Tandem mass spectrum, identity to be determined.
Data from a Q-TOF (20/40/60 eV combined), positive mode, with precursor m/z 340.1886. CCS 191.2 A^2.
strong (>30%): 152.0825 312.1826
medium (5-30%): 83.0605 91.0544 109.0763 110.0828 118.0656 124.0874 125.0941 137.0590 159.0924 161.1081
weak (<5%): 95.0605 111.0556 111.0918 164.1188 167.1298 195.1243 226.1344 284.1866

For [M+H]+ the neutral molecule weighs 340.1886 - 1.0073 = 339.1813.
Elemental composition C17H21N7O (+1.7 ppm, RDBE 11), picked from 34 formulas within 10 ppm.
My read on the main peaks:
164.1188 C9H14N3+, loss of C8H8N4O
152.0825 C7H10N3O+, loss of C10H12N4
124.0874 C6H10N3+, loss of C11H12N4O
111.0918 C6H11N2+, loss of C11H11N5O
110.0828 C6H10N2+, loss of C11H12N5O
109.0763 C6H9N2+, loss of C11H13N5O
91.0544 C7H7+, loss of C10H15N7O
Interpreted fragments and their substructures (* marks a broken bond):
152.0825 *C(=O)Nc1c(C)nn(C)c1C
124.0874 *Nc1c(C)nn(C)c1C
111.0918 *c1c(C)nn(C)c1C
110.0828 *c1c(C)nn(C)c1C
Spectrum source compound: Cc1ccc(-c2nnn(C(C)C(=O)Nc3c(C)nn(C)c3C)n2)cc1, C17H21N7O.
